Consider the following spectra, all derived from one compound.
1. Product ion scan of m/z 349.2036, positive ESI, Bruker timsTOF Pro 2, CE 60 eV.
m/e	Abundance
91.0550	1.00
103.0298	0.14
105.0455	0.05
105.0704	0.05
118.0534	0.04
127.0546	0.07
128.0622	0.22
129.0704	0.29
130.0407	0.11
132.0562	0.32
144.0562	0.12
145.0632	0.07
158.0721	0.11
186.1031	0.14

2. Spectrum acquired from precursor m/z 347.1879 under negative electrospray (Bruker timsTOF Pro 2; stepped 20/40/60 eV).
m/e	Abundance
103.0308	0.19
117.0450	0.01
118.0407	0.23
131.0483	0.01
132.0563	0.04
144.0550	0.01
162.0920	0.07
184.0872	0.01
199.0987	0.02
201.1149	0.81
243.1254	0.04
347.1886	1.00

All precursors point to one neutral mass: 348.1963 from 349.2036 as [M+H]+; 348.1952 from 347.1879 as [M-H]-.
Best-fit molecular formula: C21H24N4O. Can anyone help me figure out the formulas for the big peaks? from the [M-H]- precursor, 243.1254 C13H15N4O-, 201.1149 C11H13N4-, 162.0920 C10H12NO-, 118.0407 C6H4N3-, 103.0308 C6H3N2-. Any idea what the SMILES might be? N#Cc1ccc(NCC2CCCN2C(=O)CCCc2ccccc2)cn1.
